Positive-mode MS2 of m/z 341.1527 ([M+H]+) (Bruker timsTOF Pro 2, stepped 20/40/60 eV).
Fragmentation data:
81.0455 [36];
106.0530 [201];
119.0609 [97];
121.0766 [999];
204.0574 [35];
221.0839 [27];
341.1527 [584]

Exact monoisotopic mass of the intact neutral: 340.1448. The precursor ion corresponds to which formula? C17H18FN6O+. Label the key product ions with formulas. 204.0574 C10H7FN3O+, 119.0609 C7H7N2+. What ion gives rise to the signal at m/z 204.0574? C10H7FN3O+. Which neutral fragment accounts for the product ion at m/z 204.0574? C7H11N3. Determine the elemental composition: C17H17FN6O. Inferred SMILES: Cc1nc(C(=O)NC2CC(C)n3ccnc32)nn1-c1ccc(F)cc1.
